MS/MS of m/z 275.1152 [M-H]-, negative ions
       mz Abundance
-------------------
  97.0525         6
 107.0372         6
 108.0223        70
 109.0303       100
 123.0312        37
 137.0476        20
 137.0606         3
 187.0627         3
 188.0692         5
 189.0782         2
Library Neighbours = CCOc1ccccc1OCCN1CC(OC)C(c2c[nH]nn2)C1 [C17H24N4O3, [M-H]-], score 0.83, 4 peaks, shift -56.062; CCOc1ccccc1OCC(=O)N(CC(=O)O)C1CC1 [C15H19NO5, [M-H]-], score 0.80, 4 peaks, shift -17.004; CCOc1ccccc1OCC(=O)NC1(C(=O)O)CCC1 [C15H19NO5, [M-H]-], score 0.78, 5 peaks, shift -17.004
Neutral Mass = 276.1222
Formula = C13H16N4O3
Fragments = 137.0606 C8H9O2-, 137.0476 C5H5N4O-, 123.0312 C4H3N4O-, 109.0303 C6H5O2-, 108.0223 C4H2N3O-, 107.0372 C4H3N4-, 97.0525 C3H5N4-
Smiles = CCOc1ccccc1OCC(=O)Nc1n[nH]c(C)n1
Instrument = Bruker timsTOF Pro 2
Collision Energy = 40 eV
Ccs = 165.7
